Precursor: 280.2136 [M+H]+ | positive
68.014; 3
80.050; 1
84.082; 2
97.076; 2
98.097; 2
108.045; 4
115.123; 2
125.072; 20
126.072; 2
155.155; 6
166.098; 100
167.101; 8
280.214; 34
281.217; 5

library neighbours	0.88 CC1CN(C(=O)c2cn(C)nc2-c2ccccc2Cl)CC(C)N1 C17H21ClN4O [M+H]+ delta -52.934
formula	C14H25N5O
groups	methoxy; tertiary amine; piperazine; pyrimidine
smiles	CCN1CCN(C(C)CNc2cc(OC)ncn2)CC1
instrument	Bruker timsTOF Pro 2
collision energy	stepped 20/40/60 eV
ccs	165.6
